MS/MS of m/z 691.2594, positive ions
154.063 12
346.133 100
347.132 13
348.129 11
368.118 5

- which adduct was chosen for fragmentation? [2M+H]+
- Predicted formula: C18H20ClN3O2
- Which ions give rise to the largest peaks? 346.133 C18H21ClN3O2+
- What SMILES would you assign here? O1CCn2nc(C(=O)NC3CCCC(c4cccc(Cl)c4)C3)cc21
- Which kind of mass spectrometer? Bruker timsTOF Pro 2
- Collision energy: 40 eV
